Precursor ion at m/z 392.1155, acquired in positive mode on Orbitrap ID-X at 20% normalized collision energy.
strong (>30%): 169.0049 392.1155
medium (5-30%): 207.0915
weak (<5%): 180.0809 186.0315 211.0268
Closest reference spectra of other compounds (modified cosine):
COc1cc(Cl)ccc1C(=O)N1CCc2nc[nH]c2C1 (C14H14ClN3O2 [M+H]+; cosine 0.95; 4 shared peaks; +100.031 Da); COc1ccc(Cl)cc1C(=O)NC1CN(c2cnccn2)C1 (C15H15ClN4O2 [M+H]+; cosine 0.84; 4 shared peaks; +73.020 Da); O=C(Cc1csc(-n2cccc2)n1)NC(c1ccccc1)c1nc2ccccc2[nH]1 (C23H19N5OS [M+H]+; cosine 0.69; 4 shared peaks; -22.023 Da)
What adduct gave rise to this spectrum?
[M+H]+
Which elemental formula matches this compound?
C22H18ClN3O2
Peak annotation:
211.0268 C9H8ClN2O2+; 207.0915 C14H11N2+; 186.0315 C8H9ClNO2+; 169.0049 C8H6ClO2+
SMILES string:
COc1ccc(Cl)cc1C(=O)NN=Cc1ccc2c(c1)c1ccccc1n2C
